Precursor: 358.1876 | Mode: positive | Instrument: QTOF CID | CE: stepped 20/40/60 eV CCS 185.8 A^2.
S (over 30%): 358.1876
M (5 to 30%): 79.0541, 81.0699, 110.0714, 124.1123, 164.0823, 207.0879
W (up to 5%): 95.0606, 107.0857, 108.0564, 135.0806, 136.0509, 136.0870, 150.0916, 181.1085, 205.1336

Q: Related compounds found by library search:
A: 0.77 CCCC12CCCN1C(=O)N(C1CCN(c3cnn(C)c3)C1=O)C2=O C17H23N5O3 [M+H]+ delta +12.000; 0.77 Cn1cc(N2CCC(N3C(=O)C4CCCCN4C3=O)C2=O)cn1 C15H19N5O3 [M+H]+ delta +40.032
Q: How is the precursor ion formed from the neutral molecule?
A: [M+H]+
Q: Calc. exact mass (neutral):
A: 357.1801
Q: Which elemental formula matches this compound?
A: C18H23N5O3
Q: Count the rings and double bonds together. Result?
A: 10
Q: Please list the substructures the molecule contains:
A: lactam; imide; urea; pyrrolidine; pyrazole
Q: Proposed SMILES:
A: O=C1C2CC3CCCCC3N2C(=O)N1C1CCN(c2cnn(C)c2)C1=O
